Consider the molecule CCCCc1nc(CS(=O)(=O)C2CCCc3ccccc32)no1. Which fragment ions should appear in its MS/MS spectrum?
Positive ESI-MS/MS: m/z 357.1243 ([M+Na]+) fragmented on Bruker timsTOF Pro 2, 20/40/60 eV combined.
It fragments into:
strong (>30%): 91.0548 131.0864 163.0850
medium (5-30%): 227.0477
weak (<5%): 103.0545 116.0619 129.0712 187.0767 258.0793 263.0093 357.1261
